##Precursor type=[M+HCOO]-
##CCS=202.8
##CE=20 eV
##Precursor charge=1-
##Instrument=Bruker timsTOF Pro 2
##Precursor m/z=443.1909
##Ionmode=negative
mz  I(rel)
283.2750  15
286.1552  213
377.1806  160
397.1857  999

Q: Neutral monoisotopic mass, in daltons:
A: 398.1930
Q: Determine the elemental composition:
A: C19H25F3N4O2
Q: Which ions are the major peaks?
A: 397.1857 C19H24F3N4O2-, 286.1552 C16H20N3O2-
Q: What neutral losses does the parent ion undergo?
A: CH2O2 (formic acid from the adduct) to 397.1857
Q: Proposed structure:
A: O=C(NC1CCCc2cn(C3CCCC3)nc21)C1CC(=O)N(CC(F)(F)F)C1
